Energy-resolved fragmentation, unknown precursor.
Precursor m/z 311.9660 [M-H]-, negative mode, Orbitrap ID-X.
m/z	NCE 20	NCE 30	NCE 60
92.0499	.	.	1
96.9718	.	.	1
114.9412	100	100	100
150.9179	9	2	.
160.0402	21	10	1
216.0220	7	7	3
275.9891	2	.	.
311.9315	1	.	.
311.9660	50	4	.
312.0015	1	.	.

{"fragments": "160.0402 C9H6NO2-; 114.9412 C4ClS-", "formula": "C13H9Cl2NO2S", "smiles": "CC(=O)c1ccc(NC(=O)c2cc(Cl)sc2Cl)cc1"}
